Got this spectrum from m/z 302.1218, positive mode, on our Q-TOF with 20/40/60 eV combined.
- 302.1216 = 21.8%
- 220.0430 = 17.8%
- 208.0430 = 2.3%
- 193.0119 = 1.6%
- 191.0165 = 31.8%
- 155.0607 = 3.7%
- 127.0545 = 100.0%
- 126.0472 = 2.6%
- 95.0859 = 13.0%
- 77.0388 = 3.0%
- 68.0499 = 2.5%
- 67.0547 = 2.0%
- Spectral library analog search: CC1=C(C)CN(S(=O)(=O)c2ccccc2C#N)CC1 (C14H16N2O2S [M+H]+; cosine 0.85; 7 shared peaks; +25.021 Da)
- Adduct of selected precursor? [M+H-H2O]+
- Which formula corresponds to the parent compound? C17H21NO3S
- Exercise: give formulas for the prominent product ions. 220.0430 C11H10NO2S+, 191.0165 C10H7O2S+, 127.0545 C10H7+, 95.0859 C7H11+
- Diagnostic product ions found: 77.0388 = phenyl
- SMILES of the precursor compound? O=S(=O)(NCC1CCCC(O)C1)c1ccc2ccccc2c1
